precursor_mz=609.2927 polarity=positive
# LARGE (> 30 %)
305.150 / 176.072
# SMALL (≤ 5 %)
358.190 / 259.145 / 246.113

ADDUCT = [2M+H]+
FORMULA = C16H20N2O4
FRAGMENTS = 305.150 C16H21N2O4+; 259.145 C15H19N2O2+; 176.072 C10H10NO2+
RDBE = 8
SMILES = CC(=O)NCc1ccc(C(=O)N2CCC(C)(C(=O)O)C2)cc1
NAME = 1-[4-(acetamidomethyl)benzoyl]-3-methylpyrrolidine-3-carboxylic acid
INSTRUMENT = Bruker timsTOF Pro 2
COLLISION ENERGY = 20/40/60 eV combined
CCS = 236.0
